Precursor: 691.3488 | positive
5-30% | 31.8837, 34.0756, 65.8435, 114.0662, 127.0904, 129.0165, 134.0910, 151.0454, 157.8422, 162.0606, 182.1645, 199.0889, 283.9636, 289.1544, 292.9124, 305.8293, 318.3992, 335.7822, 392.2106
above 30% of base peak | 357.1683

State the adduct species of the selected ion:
[2M+Na]+
What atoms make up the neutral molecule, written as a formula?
C20H22N4O
Assigned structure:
C(Cn1ccc(C(=O)NCCc2ncccc2C)n1)c1ccccc1
MS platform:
Bruker timsTOF Pro 2
Which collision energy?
20/40/60 eV combined
CCS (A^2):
263.0
